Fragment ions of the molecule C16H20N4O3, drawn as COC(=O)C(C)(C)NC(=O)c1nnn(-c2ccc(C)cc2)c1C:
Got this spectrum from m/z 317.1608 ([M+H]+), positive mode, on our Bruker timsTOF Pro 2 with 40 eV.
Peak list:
mass|Int.|annotation
91.054|15|C7H7+
103.055|3|
115.054|6|
117.070|7|
118.068|3|
128.050|2|
131.073|5|
132.081|100|
142.066|3|
143.074|15|
144.081|76|
146.097|3|
159.092|3|
160.102|6|
171.092|3|
172.076|48|
188.094|2|
189.103|2|
199.099|4|C11H11N4+
200.082|5|C11H10N3O+
Collision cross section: 178.6
